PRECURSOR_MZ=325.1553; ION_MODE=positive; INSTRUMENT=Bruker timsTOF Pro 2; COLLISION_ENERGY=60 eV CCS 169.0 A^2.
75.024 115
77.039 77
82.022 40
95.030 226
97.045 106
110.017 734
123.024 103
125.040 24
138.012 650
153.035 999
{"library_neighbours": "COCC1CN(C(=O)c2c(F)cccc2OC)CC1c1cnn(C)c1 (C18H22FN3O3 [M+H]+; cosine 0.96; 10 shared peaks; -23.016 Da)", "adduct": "[M+H]+", "candidate_formulas": "C13H26Cl2N4O (-1.1 ppm), C16H21FN2O4 (-1.6 ppm), C11H21F5N2O3 (+2.4 ppm); 42 CHNOPSFCl formulas within 10 ppm", "formula": "C16H21FN2O4", "precursor_ion": "C16H22FN2O4+", "fragments": "153.035 C8H6FO2+; 138.012 C7H3FO2+; 110.017 C6H3FO+", "groups": "amide; alcohol; methoxy; benzene ring; piperidine; aryl fluoride", "smiles": "C1CN(C(=O)c2c(F)cccc2OC)CC(O)(CC(=O)NC)C1"}
